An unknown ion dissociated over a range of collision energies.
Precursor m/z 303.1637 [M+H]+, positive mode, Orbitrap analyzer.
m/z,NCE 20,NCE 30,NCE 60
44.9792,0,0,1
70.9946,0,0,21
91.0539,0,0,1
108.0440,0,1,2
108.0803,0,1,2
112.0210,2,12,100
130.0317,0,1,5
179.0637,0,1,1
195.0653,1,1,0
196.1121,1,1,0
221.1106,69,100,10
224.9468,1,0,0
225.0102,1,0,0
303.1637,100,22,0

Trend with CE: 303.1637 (C16H23N4S+) dominant early, 112.0210 (C5H6NS+) dominant late.
Question: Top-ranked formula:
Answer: C16H22N4S
Question: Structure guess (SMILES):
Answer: Cc1cnn(C2CC3CCC(C2)N3Cc2csc(C)n2)c1
